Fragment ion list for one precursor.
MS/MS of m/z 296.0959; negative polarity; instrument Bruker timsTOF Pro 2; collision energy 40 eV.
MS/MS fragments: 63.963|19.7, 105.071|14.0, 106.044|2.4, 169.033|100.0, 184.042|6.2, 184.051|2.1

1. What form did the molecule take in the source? [M-H]-
2. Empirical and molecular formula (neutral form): C14H19NO4S
3. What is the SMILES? C(C)c1ccccc1S(=O)(=O)N1CCCC1(C)C(=O)O
4. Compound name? (2S)-1-(2-ethylbenzenesulfonyl)-2-methylpyrrolidine-2-carboxylic acid
